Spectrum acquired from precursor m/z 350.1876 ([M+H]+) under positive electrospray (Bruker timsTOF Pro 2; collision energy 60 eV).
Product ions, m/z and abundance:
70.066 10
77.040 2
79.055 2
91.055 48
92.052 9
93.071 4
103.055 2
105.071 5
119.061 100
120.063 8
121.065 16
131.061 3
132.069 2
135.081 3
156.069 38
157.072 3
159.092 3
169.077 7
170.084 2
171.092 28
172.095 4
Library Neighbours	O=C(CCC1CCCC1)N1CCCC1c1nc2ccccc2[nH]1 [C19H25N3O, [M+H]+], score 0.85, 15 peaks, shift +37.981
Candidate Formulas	C19H28NO3P (-1.0 ppm), C21H23N3O2 (+3.7 ppm), C15H28ClN3O4 (+10.0 ppm); 38 CHNOPSFCl formulas within 10 ppm
Formula	C21H23N3O2
Precursor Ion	C21H24N3O2+
Diagnostic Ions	91.055 = benzyl/tropylium, 70.066 = pyrrolinium (proline/pyrrolidine immonium)
Smiles	COc1ccccc1CCC(=O)N1CCCC1c1nc2ccccc2[nH]1
